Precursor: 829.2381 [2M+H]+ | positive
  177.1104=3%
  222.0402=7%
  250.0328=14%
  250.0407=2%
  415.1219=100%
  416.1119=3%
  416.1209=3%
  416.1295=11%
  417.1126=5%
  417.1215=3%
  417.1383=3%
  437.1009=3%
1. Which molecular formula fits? C20H19FN4O3S
2. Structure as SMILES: Cc1sc(=O)n(CC(=O)Nc2cc(C(=O)N(C)C)ccn2)c1-c1ccc(F)cc1
3. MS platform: Bruker timsTOF Pro 2
4. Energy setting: 40 eV
5. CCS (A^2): 276.5
